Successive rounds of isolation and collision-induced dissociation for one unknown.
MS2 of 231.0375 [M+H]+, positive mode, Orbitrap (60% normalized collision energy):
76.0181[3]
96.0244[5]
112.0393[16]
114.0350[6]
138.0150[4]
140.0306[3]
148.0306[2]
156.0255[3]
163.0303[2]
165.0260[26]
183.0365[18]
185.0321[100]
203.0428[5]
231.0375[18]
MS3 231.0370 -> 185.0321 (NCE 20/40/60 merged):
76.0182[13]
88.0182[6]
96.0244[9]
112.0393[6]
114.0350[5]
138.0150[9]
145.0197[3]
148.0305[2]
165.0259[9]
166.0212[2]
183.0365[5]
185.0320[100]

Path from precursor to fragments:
C9H6F3N2O2+ -(CH2O2)-> C8H4F3N2+
Which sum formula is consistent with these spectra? C9H5F3N2O2
Identify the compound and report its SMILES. O=C(O)c1cccn2cc(C(F)(F)F)nc12
